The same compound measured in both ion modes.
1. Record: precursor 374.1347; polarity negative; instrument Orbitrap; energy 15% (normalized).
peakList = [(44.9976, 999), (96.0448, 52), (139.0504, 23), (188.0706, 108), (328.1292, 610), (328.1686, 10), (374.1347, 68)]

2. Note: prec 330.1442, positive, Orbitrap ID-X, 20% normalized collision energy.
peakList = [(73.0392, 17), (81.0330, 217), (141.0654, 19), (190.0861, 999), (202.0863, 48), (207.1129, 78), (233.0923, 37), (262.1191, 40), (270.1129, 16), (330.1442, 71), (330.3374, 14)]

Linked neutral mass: 329.1365 from 374.1347 as [M+HCOO]-, 329.1369 from 330.1442 as [M+H]+
1. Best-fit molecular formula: C17H19N3O4
2. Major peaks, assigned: from the [M+H]+ precursor, 262.1191 C13H16N3O3+; 233.0923 C12H13N2O3+; 207.1129 C11H15N2O2+; 190.0861 C11H12NO2+; 81.0330 C5H5O+
3. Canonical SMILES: COc1cccc(N2CC(NC(=O)NCc3ccco3)CC2=O)c1
